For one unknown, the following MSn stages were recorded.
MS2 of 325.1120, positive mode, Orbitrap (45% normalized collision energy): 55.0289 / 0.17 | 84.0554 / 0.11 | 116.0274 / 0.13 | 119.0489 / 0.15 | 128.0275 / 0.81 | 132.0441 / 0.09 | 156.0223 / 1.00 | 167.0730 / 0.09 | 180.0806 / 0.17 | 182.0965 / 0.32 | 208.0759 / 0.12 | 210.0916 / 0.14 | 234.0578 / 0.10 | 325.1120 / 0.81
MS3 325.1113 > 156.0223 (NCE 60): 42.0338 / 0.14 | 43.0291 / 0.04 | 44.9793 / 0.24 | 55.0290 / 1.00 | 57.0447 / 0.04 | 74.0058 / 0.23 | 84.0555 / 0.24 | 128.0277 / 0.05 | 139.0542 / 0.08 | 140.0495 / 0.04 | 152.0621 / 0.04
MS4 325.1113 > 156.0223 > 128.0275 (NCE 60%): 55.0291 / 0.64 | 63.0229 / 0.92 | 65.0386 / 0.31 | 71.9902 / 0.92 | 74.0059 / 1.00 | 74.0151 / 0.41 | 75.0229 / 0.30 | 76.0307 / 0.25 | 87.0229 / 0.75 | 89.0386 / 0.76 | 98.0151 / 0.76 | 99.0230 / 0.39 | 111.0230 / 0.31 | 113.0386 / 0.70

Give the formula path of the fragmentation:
C17H17N4OS+ -(C12H11N)-> C5H6N3OS+ -(CO)-> C4H6N3S+
Adduct	[M+H]+
Formula	C17H16N4OS
Smiles	Cn1cnnc1SCC(=O)N(c1ccccc1)c1ccccc1
Name	2-[(4-methyl-4H-1,2,4-triazol-3-yl)sulfanyl]-N,N-diphenylacetamide
